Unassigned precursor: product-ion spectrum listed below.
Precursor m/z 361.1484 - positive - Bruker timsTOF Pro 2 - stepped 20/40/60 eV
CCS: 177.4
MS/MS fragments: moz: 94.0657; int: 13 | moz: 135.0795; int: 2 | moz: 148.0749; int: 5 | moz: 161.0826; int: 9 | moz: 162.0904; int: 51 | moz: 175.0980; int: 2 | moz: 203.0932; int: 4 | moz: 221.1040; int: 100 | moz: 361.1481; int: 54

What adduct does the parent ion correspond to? [M+H]+
Enter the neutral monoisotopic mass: 360.1398
What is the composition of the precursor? C18H19F2N4O2+
Can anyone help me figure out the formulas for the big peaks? 221.1040 C10H13N4O2+, 203.0932 C10H11N4O+, 161.0826 C8H9N4+
Fragment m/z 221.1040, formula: C10H13N4O2+
Going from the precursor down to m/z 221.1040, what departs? C8H6F2
What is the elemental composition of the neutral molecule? C18H18F2N4O2
Rings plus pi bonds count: 11
Anyone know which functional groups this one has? ester; benzene ring; pyrimidine; aryl fluoride
Best-matching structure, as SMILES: Cc1nc2ncnn2c(C)c1CCC(=O)OC(C)c1c(F)cccc1F
